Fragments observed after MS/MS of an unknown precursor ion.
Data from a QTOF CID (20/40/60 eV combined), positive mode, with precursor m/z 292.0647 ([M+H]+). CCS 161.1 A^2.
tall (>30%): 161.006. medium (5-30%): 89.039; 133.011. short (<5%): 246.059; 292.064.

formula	C14H13NO4S
smiles	c1ccc2scc(C(=O)N3CCOC(C(=O)O)C3)c2c1
